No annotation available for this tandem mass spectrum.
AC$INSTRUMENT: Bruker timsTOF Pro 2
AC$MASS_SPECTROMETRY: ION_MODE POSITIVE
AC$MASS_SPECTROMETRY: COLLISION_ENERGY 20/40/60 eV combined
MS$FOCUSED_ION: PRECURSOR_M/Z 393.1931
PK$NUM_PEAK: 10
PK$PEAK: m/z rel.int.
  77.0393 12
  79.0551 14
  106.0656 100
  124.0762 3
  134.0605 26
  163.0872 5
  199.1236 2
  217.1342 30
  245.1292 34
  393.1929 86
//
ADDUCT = [M+H]+
FORMULA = C22H24N4O3
SMILES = COc1ccccc1-c1noc(C2CCN(C(=O)c3ccc(C)c(C)n3)CC2)n1
